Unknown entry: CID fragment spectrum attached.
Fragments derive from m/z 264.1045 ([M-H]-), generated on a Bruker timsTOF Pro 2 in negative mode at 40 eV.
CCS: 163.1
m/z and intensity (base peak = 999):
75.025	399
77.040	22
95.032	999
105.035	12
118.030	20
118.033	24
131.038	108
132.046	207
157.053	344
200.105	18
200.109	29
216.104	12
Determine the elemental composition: C14H16FNO3
Structure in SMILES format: O=C(NC1(C(=O)O)CCCCC1)c1ccccc1F
Substance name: 1-(2-fluorobenzamido)cyclohexane-1-carboxylic acid
